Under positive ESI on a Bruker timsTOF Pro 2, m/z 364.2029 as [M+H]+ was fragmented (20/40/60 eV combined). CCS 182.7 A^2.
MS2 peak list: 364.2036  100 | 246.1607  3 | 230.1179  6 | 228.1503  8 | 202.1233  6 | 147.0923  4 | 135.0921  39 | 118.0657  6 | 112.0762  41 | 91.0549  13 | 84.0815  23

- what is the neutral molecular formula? C22H25N3O2
- Deduced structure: O=C(Cc1ccccc1)N1CCCC(C(=O)Nc2cc3c(cn2)CCC3)C1
- Title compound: N-{5H,6H,7H-cyclopenta[c]pyridin-3-yl}-1-(2-phenylacetyl)piperidine-3-carboxamide
